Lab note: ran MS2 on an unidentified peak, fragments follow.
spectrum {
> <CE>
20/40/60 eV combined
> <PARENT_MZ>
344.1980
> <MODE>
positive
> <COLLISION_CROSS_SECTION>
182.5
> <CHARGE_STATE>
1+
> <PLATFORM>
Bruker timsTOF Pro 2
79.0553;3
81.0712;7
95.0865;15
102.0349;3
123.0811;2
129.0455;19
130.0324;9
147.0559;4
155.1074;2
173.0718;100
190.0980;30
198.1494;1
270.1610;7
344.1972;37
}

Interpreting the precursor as [M+H]+ gives M = 344.1980 - 1.0073, i.e. 343.1907 Da.
Candidates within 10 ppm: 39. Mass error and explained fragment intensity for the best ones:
C19H25N3O3 +3.3 ppm, 92%
C17H22FN7 -3.9 ppm, 37%
C9H23F2N9O3 +4.5 ppm, 82%
C15H29F3NO2P +5.6 ppm, 80%
C16H27ClFN5 -9.3 ppm, 79%
Fragment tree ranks C19H25N3O3 first (+3.3 ppm, RDBE 9).
MS2 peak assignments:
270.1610 C16H20N3O+, loss of C3H6O2 (methyl acetate or propionic acid)
190.0980 C10H12N3O+, loss of C9H14O2
173.0718 C10H9N2O+, loss of C9H17NO2
147.0559 C8H7N2O+, loss of C11H19NO2
129.0455 C8H5N2+, loss of C11H21NO3
95.0865 C7H11+, loss of C12H15N3O3
81.0712 C6H9+, loss of C13H17N3O3
Fragment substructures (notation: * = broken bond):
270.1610 *C1(NCCn2cnc3ccccc3c2=O)CCCCC1
190.0980 *NCCn1cnc2ccccc2c1=O
173.0718 *CCn1cnc2ccccc2c1=O
147.0559 *n1cnc2ccccc2c1=O
The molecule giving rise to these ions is COC(=O)CC1(NCCn2cnc3ccccc3c2=O)CCCCC1 (C19H25N3O3).
